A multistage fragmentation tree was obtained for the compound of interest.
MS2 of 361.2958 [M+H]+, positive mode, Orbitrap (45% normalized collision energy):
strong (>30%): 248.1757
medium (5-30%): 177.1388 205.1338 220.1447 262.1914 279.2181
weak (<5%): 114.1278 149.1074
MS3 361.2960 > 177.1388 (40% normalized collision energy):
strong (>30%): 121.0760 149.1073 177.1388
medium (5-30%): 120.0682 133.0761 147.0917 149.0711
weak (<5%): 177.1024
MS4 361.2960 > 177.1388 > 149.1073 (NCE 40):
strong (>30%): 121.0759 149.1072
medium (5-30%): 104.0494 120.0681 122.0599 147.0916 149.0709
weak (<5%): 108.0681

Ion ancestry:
C21H37N4O+ -(C10H20N2O)-> C11H17N2+ -(C2H4)-> C9H13N2+
Question: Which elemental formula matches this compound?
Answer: C21H36N4O
Question: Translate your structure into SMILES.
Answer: CCN(CC)c1cc(CCC(=O)NCCN(C)C2CCCCC2)ccn1
